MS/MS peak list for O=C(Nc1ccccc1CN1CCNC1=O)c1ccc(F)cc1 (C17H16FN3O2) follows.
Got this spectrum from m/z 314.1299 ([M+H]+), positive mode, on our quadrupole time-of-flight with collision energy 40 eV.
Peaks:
strong (>30%): 123.0245 132.0449
medium (5-30%): 95.0299 212.0889
weak (<5%): 99.0556 109.0451 228.0820
